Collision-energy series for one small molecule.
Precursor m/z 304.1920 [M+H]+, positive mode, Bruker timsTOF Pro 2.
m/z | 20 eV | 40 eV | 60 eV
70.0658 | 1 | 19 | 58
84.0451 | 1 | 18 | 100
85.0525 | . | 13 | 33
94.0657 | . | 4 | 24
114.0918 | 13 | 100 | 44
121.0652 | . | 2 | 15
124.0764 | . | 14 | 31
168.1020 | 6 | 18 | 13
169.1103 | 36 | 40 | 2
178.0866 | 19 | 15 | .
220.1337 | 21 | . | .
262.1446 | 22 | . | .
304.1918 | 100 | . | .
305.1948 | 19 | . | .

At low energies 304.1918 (C18H26NO3+) dominates the spectrum; 84.0451 (C4H6NO+) does so at high energies.
formula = C18H25NO3
smiles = C1COCCC1N1CCC(Oc2ccc(C(C)C)cc2)C1=O
